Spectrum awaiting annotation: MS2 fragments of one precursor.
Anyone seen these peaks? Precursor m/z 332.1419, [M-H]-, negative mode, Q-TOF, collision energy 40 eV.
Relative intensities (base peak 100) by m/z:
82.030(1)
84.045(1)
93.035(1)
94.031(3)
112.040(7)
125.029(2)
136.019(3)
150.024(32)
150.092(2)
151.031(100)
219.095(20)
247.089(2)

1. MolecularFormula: C17H20FN3O3
2. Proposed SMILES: O=C(NC1CC1)C(O)C1CCN(c2nc3cc(F)ccc3o2)CC1
